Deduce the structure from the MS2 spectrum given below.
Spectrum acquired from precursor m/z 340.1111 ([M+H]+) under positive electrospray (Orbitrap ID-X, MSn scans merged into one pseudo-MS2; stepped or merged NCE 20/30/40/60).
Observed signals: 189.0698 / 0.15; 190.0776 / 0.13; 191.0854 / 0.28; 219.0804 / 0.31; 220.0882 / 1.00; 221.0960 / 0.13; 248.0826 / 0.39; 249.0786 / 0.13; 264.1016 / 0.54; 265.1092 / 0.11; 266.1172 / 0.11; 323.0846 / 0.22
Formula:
C18H17N3O2S
Best-matching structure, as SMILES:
COc1cc2c(-c3ccccc3)c(C)oc2cc1C=NNC(N)=S
